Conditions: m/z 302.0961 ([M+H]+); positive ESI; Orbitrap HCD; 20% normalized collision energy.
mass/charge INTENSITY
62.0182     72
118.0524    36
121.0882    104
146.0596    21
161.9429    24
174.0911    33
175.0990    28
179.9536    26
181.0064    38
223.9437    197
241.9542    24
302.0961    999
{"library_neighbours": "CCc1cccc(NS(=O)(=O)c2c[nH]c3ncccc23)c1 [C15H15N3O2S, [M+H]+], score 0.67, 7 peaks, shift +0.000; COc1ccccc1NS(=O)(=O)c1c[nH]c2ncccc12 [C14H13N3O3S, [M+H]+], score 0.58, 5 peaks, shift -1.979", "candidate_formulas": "C15H12F5N (-0.6 ppm), C9H14F3N3O5 (+0.9 ppm), C23H11N (-1.1 ppm), C15H15N3O2S (+1.1 ppm); 22 CHNOPSFCl formulas within 5 ppm", "formula": "C15H15N3O2S", "fragments": "181.0064 C7H5N2O2S+; 121.0882 C8H11N+; 118.0524 C7H6N2+", "groups": "aniline nitrogen; sulfonamide; benzene ring; pyridine", "smiles": "Cc1ccc(C)c(NS(=O)(=O)c2c[nH]c3ncccc23)c1"}
